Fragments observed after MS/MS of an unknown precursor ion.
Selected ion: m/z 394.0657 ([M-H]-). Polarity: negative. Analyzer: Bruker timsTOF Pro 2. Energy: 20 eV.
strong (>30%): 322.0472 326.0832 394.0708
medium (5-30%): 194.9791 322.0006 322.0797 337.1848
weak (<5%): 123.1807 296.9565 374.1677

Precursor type [M-H]-; M(neutral) = 394.0657 + 1.0073 = 395.0730 Da.
The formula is C18H22BrNO4 (-0.6 ppm, RDBE 8).
With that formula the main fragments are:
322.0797 C16H21BrNO-, loss of C2O3
322.0472 C15H17BrNO2-, loss of C3H4O2
The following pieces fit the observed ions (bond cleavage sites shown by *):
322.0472 *N(C(=O)C1CC1c1cccc(Br)c1)C1CCOCC1
Identified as N(CCC(=O)O)(C(=O)C1CC1c1cccc(Br)c1)C1CCOCC1 (molecular formula C18H22BrNO4).
Caveat: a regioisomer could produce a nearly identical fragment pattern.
